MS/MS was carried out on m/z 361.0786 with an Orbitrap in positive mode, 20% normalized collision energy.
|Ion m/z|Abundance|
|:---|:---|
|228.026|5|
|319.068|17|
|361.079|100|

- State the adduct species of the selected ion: [M+H]+
- Chemical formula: C16H16N4O2S2
- Proposed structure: COc1ccccc1Nc1nc(-c2sc(NC(C)=O)nc2C)cs1
